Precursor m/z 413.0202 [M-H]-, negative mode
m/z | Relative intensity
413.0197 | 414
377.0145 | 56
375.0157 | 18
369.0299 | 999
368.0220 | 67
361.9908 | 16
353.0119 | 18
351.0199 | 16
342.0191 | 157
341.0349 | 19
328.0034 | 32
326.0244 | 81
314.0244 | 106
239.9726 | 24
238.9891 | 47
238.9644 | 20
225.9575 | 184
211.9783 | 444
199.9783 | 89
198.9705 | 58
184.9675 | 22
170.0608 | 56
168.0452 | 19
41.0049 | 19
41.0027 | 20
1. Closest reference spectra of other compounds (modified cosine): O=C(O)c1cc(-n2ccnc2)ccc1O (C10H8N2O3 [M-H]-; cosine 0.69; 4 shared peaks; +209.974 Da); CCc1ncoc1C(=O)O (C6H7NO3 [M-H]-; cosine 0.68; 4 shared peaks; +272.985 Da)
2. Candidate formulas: C14H11FN4O8S (-1.7 ppm), C19H12Cl2N4O3 (-2.8 ppm), C12H11ClN8O5S (+3.2 ppm), C16H12ClF5O5 (-4.5 ppm); 155 CHNOPSFCl formulas within 5 ppm
3. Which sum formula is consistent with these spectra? C19H12Cl2N4O3
4. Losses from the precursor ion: CO2 (carbon dioxide) to 369.0299
5. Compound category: Benzofurans / Benzofuranones
6. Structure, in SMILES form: Cc1[nH]n(-c2nc3c(Cl)c(Cl)ccc3[nH]2)c(=O)c1C1OC(=O)c2ccccc21
7. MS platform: Orbitrap ID-X
8. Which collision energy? 30% (normalized)
